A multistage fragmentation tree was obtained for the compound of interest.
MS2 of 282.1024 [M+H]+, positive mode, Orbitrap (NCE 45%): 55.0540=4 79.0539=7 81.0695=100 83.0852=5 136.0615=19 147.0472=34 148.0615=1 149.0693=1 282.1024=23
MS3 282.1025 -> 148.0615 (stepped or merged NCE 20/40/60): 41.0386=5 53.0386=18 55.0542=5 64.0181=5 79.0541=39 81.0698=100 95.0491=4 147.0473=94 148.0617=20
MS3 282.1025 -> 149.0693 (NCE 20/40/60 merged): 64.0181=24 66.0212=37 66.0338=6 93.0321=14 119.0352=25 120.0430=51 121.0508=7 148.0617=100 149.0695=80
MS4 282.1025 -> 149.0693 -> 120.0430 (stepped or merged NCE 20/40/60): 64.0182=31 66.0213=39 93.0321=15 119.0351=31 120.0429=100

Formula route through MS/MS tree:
C11H16N5O2S+ -(C5H10O2S)-> C6H6N5+
C11H16N5O2S+ -(C5H9O2S)-> C6H7N5+ -(CH3N)-> C5H4N4+
What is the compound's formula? C11H15N5O2S
Annotation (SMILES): O=S1(=O)CCC(CNc2ncnc3[nH]ncc23)CC1
